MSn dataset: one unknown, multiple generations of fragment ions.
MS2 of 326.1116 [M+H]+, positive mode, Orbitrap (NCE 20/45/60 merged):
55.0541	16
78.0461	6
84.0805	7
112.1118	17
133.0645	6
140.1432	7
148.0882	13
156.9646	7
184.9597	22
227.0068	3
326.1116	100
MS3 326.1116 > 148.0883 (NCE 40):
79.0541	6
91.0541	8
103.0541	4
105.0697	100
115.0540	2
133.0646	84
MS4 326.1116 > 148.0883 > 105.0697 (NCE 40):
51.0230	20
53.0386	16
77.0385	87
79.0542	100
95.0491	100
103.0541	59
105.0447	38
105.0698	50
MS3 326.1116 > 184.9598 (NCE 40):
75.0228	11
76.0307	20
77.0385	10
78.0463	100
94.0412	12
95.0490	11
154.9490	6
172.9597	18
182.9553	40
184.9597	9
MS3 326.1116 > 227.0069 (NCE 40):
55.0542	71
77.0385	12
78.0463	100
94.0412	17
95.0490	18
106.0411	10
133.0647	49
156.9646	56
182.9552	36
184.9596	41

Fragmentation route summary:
C16H25BrNO+ -(C6H13BrN)-> C10H12O+ -(C2H3O)-> C8H9+
C16H25BrNO+ -(C9H19N)-> C7H6BrO+
C16H25BrNO+ -(C6H13N)-> C10H12BrO+
- Give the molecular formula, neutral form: C16H24BrNO
- Write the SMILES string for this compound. CC1CCCCN1CCCCOc1ccccc1Br
